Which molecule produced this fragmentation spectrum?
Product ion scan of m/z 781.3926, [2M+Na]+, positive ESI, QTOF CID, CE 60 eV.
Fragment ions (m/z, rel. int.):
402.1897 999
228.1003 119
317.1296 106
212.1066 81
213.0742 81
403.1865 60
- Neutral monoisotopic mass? 379.2008
- Parent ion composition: C42H50N10NaO4+
- Give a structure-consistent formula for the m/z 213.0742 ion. C9H10N4NaO+
- What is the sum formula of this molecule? C21H25N5O2
- What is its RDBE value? 12
- What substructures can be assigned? lactam; secondary amine; benzene ring; pyrazole
- In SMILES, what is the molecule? Cc1c(-c2cc(CNC(CN3CCCC3=O)c3ccccc3)on2)cnn1C
- Exam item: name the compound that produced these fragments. 1-[2-({[3-(1,5-dimethyl-1H-pyrazol-4-yl)-1,2-oxazol-5-yl]methyl}amino)-2-phenylethyl]pyrrolidin-2-one
